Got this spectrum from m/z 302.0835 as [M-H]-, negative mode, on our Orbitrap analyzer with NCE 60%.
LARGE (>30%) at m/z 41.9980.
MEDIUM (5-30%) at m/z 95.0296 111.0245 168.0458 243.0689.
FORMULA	C16H14FNO4
FRAGMENTS	243.0689 C14H10FNO2-; 95.0296 C6H4F-; 41.9980 CNO-
GROUPS	carboxylic acid, amide, methoxy, benzene ring, aryl fluoride
SMILES	COc1ccc(F)cc1C(=O)NCc1ccc(C(=O)O)cc1
